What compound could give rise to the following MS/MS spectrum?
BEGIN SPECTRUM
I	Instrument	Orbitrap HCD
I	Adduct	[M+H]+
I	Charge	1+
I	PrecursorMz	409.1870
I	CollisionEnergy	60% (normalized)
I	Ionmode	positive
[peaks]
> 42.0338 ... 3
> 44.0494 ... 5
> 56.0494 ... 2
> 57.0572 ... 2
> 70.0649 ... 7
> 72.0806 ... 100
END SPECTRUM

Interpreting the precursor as [M+H]+ gives M = 409.1870 - 1.0073, i.e. 408.1797 Da.
Formula: C22H24N4O4, -0.1 ppm, RDBE 13 (one of 62 candidates at 5 ppm).
Assign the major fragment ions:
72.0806 C4H10N+, loss of C18H15N3O4
70.0649 C4H8N+, loss of C18H17N3O4
44.0494 C2H6N+, loss of C20H19N3O4
Structural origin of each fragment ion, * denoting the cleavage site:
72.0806 *CCN(C)C
70.0649 *CCN(C)C
With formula C22H24N4O4, the structure that explains the spectrum is CN(C)CCOc1cc(-c2cn[nH]c2)ccc1NC(=O)C1COc2ccccc2O1.
